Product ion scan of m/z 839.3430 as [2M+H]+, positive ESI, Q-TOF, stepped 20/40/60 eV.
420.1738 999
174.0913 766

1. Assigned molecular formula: C24H25N3O2S
2. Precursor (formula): C48H51N6O4S2+
3. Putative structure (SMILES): Cc1ccc(-c2nc(CC(=O)NCc3ccc(N4CCCC4=O)cc3)cs2)c(C)c1
